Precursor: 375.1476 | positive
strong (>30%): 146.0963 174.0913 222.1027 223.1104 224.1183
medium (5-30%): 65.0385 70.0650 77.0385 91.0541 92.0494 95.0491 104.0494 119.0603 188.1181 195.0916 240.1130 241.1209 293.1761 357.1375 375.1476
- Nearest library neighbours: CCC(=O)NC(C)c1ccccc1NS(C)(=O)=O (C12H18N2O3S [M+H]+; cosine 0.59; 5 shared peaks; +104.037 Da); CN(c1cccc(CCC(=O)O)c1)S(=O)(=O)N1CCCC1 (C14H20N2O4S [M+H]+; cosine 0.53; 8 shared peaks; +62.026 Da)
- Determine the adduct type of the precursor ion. [M+H]+
- Molecular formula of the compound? C18H22N4O3S
- Key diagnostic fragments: 77.0385 = phenyl, 70.0650 = pyrrolinium (proline/pyrrolidine immonium)
- What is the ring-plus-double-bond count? 10
- Report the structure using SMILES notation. Cc1c(NC(=O)c2ccc(S(=O)(=O)N3CCCC3)cc2)n[nH]c1C1CC1
- MS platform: Orbitrap ID-X, MSn scans merged into one pseudo-MS2
- Which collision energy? stepped or merged NCE 20/40/45/60
